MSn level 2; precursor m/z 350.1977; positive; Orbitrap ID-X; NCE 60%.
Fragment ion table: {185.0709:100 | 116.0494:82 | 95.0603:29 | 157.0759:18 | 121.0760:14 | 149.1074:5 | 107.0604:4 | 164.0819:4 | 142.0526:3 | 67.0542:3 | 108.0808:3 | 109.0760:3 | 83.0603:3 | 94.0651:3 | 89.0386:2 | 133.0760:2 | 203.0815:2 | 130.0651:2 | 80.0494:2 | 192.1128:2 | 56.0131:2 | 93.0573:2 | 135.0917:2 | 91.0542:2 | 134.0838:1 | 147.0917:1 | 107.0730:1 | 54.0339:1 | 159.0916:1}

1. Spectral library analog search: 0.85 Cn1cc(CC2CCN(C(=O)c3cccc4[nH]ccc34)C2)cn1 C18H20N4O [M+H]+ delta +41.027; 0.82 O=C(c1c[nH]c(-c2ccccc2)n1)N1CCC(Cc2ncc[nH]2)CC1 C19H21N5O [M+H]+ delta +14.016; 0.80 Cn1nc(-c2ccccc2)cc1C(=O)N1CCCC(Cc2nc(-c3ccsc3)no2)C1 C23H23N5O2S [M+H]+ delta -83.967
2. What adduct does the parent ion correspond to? [M+H]+
3. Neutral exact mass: 349.1903
4. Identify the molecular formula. C20H23N5O
5. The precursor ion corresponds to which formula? C20H24N5O+
6. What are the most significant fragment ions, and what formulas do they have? 185.0709 C11H9N2O+, 164.0819 C8H10N3O+, 157.0759 C10H9N2+, 149.1074 C9H13N2+, 121.0760 C7H9N2+, 116.0494 C8H6N+, 107.0604 C6H7N2+, 95.0603 C5H7N2+
7. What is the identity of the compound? 4-(1-methyl-1H-pyrazol-5-yl)-1-(1-methyl-3-phenyl-1H-pyrazole-5-carbonyl)piperidine
8. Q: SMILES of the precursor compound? Cn1nc(-c2ccccc2)cc1C(=O)N1CCC(c2ccnn2C)CC1
